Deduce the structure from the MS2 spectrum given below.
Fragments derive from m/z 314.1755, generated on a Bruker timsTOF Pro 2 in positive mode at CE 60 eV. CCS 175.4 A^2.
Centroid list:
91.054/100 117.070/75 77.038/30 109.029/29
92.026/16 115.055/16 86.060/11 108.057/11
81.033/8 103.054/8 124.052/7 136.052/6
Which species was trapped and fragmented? [M+H]+
What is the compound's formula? C19H23NO3
Q: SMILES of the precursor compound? COc1ccc(OC(C)C(=O)NCCCc2ccccc2)cc1
What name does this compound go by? 2-(4-methoxyphenoxy)-N-(3-phenylpropyl)propanamide
